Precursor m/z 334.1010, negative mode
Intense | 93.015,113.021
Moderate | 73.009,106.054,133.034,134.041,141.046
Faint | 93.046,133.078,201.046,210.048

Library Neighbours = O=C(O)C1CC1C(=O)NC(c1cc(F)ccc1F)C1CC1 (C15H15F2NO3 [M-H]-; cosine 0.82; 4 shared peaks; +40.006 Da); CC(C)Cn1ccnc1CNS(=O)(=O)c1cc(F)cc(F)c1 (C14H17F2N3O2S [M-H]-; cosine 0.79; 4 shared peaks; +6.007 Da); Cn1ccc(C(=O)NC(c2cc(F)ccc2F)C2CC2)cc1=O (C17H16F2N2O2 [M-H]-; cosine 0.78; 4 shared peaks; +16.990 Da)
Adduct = [M-H]-
Neutral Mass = 335.1081
Formula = C16H15F2N3O3
Fragments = 113.021 C6H3F2-; 93.015 C6H2F-; 73.009 C6H-
Smiles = O=C(O)c1cn[nH]c1C1CCCCN1C(=O)c1cccc(F)c1F
Instrument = Bruker timsTOF Pro 2
Collision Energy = 60 eV
Ccs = 169.2
